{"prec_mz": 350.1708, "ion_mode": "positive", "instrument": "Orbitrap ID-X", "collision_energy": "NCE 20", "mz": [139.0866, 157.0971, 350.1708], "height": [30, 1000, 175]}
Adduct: [M+H]+
Neutral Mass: 349.1638
Formula: C17H23N3O5
Precursor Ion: C17H24N3O5+
Fragments: 157.0971 C7H13N2O2+, 139.0866 C7H11N2O+
Rdbe: 8
Smiles: COC(=O)c1ccccc1N(C)C(=O)CN1CCCC(O)(C(N)=O)C1
